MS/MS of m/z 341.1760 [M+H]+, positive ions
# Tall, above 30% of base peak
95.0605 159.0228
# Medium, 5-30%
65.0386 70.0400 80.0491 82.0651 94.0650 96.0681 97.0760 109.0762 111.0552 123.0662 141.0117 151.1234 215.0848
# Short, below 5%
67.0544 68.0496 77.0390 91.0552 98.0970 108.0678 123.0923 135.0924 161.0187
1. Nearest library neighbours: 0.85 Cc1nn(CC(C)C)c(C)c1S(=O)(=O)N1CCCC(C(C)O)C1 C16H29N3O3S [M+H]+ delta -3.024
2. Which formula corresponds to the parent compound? C14H24N6O2S
3. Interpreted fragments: 109.0762 C6H9N2+; 97.0760 C5H9N2+; 95.0605 C5H7N2+
4. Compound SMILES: Cc1nn(CC(C)C)c(C)c1S(=O)(=O)NC(C)Cn1cncn1
5. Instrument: Bruker timsTOF Pro 2
6. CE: 60 eV
7. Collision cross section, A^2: 182.2
